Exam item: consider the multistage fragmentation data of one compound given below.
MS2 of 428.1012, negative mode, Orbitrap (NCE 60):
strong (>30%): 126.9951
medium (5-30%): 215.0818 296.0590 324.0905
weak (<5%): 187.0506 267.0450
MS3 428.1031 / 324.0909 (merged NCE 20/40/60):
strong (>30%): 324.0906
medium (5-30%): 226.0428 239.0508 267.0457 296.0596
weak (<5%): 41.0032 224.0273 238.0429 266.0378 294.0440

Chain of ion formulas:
C21H19ClN3O5-, minus C3H4O4 gives C18H15ClN3O-
ADDUCT: [M+HCOO]-
FORMULA: C20H18ClN3O3
SMILES: c1(-c2ccc(OCC)nn2)cccc(NC(=O)COc2ccc(Cl)cc2)c1
